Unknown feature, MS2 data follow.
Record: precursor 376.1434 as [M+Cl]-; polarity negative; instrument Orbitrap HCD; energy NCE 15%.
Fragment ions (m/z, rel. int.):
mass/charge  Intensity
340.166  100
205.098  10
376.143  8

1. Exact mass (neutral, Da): 341.1739
2. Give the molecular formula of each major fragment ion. 340.166 C19H22N3O3-; 205.098 C11H13N2O2-
3. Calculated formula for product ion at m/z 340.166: C19H22N3O3-
4. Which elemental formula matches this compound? C19H23N3O3
5. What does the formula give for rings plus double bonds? 10
6. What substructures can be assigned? amide; ketone; benzene ring; pyrimidine
7. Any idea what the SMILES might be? CC(=O)c1cccc(NC(=O)Cn2c(C)nc(C(C)(C)C)cc2=O)c1
